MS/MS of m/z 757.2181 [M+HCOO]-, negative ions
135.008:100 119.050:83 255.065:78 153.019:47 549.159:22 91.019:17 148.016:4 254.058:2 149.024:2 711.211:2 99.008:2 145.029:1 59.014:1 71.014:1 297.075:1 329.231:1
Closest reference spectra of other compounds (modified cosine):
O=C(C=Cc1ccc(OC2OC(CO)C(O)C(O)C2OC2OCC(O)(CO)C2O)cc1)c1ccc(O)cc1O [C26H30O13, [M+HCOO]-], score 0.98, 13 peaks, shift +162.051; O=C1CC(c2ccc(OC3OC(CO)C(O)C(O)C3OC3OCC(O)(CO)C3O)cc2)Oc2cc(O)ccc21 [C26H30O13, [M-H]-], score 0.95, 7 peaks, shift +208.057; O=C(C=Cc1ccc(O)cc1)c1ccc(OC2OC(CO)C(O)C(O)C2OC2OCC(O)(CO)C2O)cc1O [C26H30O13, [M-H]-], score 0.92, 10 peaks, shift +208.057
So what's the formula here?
C32H40O18
Formula, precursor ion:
C33H41O20-
Biosynthetic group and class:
Shikimates and Phenylpropanoids > Flavonoids
Which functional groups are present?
ketone, alcohol, glycoside, benzene ring
What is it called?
Glucoquiritin apioside
Output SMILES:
O=C1CC(c2ccc(OC3OC(CO)C(O)C(O)C3OC3OCC(O)(CO)C3O)cc2)Oc2cc(OC3OC(CO)C(O)C(O)C3O)ccc21
Occurs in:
Glycyrrhiza uralensis, Glycyrrhiza inflata
Instrument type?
Orbitrap ID-X
Energy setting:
merged NCE 15/20/60
